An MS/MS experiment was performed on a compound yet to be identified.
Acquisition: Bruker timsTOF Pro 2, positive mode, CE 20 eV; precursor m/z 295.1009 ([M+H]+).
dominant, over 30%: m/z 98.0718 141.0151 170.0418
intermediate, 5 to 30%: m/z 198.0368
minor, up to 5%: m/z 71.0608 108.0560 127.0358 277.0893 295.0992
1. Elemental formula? C13H12F2N4O2
2. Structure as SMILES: Cn1cc(NC(=O)CNC(=O)c2cc(F)cc(F)c2)cn1
